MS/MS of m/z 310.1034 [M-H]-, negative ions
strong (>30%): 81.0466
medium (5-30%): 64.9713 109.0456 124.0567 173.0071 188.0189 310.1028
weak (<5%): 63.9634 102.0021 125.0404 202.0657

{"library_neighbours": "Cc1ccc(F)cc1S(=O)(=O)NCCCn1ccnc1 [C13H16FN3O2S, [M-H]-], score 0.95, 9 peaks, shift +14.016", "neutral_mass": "311.1104", "candidate_formulas": "C14H18FN3O2S (+1.0 ppm), C14H21N3OS2 (-6.2 ppm), C12H17F4N3S (+8.8 ppm); 39 CHNOPSFCl formulas within 10 ppm", "formula": "C14H18FN3O2S", "fragments": "188.0189 C7H7FNO2S-; 109.0456 C7H6F-; 64.9713 HO2S-", "smiles": "Cc1ccc(F)cc1S(=O)(=O)NCCCn1ccnc1C", "instrument": "Bruker timsTOF Pro 2", "collision_energy": "40 eV", "ccs": "170.7"}
